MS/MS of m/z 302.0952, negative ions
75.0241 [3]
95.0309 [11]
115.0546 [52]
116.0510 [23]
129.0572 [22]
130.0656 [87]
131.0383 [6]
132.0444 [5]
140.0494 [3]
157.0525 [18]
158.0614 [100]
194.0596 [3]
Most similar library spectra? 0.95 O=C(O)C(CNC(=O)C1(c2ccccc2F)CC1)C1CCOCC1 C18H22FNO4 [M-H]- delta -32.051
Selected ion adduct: [M-H]-
Elemental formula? C15H14FN3O3
Q: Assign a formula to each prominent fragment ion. 158.0614 C10H8NO-; 157.0525 C10H7NO-; 140.0494 C10H6N-; 132.0444 C8H6NO-; 130.0656 C9H8N-; 115.0546 C9H7-; 95.0309 C6H4F-; 75.0241 C6H3-
Structure, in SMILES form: O=C(O)Cn1ccc(NC(=O)C2(c3ccccc3F)CC2)n1
Instrument: Bruker timsTOF Pro 2
Collision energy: 60 eV
Collision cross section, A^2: 169.2
